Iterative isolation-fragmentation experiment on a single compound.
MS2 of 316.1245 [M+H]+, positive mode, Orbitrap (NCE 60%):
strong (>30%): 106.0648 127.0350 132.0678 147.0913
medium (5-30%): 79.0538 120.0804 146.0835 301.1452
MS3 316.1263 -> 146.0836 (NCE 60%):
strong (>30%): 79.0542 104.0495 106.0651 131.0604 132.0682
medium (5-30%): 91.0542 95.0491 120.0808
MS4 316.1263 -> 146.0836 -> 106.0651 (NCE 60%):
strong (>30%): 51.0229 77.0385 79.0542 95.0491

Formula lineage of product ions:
C17H16F2N3O+ -(C8H6F2NO)-> C9H10N2+ -(C2H2N)-> C7H8N+
- What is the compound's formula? C17H15F2N3O
- Any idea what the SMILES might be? c1ccc(F)c(CNC(=O)Nc2cn(C)c3ccccc23)c1F
